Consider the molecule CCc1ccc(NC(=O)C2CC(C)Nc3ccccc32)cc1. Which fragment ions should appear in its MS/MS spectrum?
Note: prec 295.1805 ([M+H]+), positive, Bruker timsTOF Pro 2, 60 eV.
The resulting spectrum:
mass|Intensity (%)|assignment
77.039|17|C6H5+
79.054|14|C6H7+
91.055|12|C7H7+
103.055|12|C8H7+
105.070|16|C8H9+
106.066|20|C7H8N+
117.058|48|C8H7N+
118.065|34|C8H8N+
127.054|4|C10H7+
128.062|9|C10H8+
129.070|10|C10H9+
130.066|72|C9H8N+
131.073|100|C9H9N+
144.081|13|C10H10N+
146.097|64|C10H12N+
